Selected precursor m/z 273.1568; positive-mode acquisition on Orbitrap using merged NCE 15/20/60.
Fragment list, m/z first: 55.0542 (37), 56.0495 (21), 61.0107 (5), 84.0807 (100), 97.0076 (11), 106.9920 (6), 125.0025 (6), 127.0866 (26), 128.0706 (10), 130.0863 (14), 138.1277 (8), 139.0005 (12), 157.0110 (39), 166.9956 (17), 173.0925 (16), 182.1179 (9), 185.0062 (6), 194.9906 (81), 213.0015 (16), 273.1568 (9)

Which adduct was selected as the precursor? [M+H]+
MONOISOTOPIC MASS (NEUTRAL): 272.1485
Calculated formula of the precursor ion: C11H21N4O4+
Fragmentation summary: 127.0866 C6H11N2O+; 84.0807 C5H10N+; 55.0542 C4H7+
m/z 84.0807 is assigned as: C5H10N+
What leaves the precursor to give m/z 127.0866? C5H10N2O3
What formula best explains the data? C11H20N4O4
rdbe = 4
Predicted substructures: carboxylic acid, primary amine, carbamate
Enter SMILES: C(CCC(N)C(=O)O)CNC(=O)OCCC1(C)N=N1
